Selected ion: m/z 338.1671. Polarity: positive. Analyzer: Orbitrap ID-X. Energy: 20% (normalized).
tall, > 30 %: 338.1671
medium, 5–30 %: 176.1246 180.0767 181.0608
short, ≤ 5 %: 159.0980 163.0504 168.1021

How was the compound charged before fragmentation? [M+H]+
Neutral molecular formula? C17H21F2N3O2
Structure, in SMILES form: O=C(c1cnc(C2CC2)[nH]c1=O)N1C2CCC1CC(CC(F)F)C2
